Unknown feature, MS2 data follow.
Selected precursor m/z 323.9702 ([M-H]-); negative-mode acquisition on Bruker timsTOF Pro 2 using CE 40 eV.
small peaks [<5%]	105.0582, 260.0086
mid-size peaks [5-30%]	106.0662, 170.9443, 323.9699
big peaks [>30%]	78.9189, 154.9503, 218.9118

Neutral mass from [M-H]-: 323.9702 + 1.0073 = 324.9775 Da.
Elemental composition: C13H12BrNO2S, +0.8 ppm, RDBE 8.
Interpretation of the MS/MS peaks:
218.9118 C6H4BrO2S-, loss of C7H7N
154.9503 C6H4Br-, loss of C7H7NO2S
106.0662 C7H8N-, loss of C6H3BrO2S
78.9189 Br-, loss of C13H11NO2S; bromide
Each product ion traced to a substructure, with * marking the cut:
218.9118 *S(=O)(=O)c1ccc(Br)cc1
154.9503 *c1ccc(Br)cc1
106.0662 *Nc1ccccc1C
Identified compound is 4-bromo-N-(2-methylphenyl)benzene-1-sulfonamide; C13H12BrNO2S; Cc1ccccc1NS(=O)(=O)c1ccc(Br)cc1
